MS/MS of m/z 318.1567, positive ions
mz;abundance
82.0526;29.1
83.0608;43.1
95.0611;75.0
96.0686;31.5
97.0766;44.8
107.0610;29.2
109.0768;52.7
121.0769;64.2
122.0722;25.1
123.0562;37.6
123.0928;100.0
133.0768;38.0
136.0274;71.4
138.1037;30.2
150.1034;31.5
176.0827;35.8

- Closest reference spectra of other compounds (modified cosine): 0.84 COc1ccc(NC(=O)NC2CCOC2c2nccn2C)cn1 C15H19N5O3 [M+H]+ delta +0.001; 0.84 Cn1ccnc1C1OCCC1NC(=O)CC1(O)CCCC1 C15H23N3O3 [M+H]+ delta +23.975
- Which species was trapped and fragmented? [M+H]+
- Monoisotopic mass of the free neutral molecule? 317.1488
- Proposed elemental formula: C15H19N5O3
- Fragment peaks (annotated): 123.0928 C7H11N2+, 121.0769 C7H9N2+, 109.0768 C6H9N2+, 97.0766 C5H9N2+, 95.0611 C5H7N2+
- Annotation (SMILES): COc1ncccc1NC(=O)NC1CCOC1c1nccn1C
- Which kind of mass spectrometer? Bruker timsTOF Pro 2
- CE: 60 eV
- CCS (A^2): 173.8
